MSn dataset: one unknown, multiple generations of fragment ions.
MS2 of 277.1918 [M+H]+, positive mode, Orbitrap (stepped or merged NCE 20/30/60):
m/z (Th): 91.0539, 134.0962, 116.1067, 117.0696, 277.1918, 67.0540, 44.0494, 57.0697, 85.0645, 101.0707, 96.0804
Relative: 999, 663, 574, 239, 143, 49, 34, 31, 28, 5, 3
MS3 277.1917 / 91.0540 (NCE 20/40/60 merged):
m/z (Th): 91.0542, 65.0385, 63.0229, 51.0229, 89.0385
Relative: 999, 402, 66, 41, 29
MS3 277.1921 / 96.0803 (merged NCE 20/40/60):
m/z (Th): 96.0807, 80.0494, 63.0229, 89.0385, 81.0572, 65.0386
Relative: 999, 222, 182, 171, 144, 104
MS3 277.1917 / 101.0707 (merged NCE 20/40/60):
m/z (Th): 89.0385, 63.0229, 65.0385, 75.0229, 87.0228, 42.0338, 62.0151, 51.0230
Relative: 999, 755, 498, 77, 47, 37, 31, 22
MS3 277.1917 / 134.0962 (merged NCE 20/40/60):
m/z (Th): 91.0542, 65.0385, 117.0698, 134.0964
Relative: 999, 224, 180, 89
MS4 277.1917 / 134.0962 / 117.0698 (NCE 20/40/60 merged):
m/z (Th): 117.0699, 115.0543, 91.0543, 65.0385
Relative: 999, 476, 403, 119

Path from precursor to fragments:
C16H25N2O2+, minus C9H18N2O2 gives C7H7+
C16H25N2O2+, minus C10H15NO2 gives C6H10N+
C16H25N2O2+, minus C12H16O gives C4H9N2O+
C16H25N2O2+, minus C7H13NO2 gives C9H12N+, minus H3N gives C9H9+
Question: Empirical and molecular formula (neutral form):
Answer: C16H24N2O2
Question: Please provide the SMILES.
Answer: CN(C(=O)C(N)CCc1ccccc1)C1CCOCC1
